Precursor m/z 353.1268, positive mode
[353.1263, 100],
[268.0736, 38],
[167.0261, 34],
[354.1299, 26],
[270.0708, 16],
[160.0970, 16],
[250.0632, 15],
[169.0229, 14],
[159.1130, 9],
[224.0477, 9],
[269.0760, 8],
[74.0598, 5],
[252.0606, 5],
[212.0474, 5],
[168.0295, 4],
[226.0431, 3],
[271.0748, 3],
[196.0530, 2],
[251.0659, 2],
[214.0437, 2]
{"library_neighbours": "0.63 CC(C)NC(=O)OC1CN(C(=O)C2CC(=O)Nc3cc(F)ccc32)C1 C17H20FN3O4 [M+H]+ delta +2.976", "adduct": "[M+H]+", "formula": "C17H21ClN2O4", "smiles": "CC(C)NC(=O)OC1CN(C(=O)C2CCOc3ccc(Cl)cc32)C1", "instrument": "Bruker timsTOF Pro 2", "collision_energy": "20 eV", "ccs": "176.2"}
